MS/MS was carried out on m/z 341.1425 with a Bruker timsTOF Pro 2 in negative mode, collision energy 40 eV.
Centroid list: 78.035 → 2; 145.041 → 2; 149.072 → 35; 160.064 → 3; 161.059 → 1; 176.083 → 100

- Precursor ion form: [M-H]-
- Possible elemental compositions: C18H19FN4O2 (+1.7 ppm), C18H22N4OS (-4.8 ppm), C11H16F2N10O (+6.2 ppm); 55 CHNOPSFCl formulas within 10 ppm
- Elemental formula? C18H19FN4O2
- Product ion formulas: 176.083 C9H10N3O-; 149.072 C8H9N2O-
- Precursor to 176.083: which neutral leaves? C9H8FNO
- Report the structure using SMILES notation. C(#N)c1c(CC)c(CC)nn(CCC(=O)Nc2ccc(F)cc2)c1=O
- Common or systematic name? 3-(5-cyano-3,4-diethyl-6-oxo-1,6-dihydropyridazin-1-yl)-N-(4-fluorophenyl)propanamide
